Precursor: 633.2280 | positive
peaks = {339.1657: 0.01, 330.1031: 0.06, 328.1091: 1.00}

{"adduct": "[2M+Na]+", "formula": "C15H19N3O2S", "precursor_ion": "C30H38N6NaO4S2+", "rdbe": "8", "instrument": "Bruker timsTOF Pro 2", "collision_energy": "20 eV", "ccs": "230.6"}
